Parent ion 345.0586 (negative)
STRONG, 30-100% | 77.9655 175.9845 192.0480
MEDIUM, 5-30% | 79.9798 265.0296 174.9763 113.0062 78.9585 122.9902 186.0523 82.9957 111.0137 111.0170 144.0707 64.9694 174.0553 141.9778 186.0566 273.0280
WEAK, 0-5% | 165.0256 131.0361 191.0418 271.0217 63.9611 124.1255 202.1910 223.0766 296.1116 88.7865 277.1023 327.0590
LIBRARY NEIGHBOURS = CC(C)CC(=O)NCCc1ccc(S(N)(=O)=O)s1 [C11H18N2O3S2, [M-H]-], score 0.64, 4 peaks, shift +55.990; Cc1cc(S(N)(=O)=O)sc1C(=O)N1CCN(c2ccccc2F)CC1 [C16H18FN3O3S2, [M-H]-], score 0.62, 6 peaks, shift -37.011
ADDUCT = [M-H]-
NEUTRAL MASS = 346.0657
FORMULA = C13H18N2O5S2
PRECURSOR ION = C13H17N2O5S2-
GROUPS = ester, amide, sulfonamide, pyrrolidine, thiophene
SMILES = CCOC(=O)C1CCCN1C(=O)c1sc(S(N)(=O)=O)cc1C
INSTRUMENT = Bruker timsTOF Pro 2
COLLISION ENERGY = 60 eV
CCS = 183.1
